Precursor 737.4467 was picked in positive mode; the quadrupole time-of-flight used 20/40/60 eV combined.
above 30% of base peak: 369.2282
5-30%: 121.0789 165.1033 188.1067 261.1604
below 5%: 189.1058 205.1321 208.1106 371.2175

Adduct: [2M+H]+
Formula: C21H28N4O2
Precursor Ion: C42H57N8O4+
Smiles: C1CCc2ccccc2CCN1C(=O)NC1CCOC(c2ccnn2C)C1
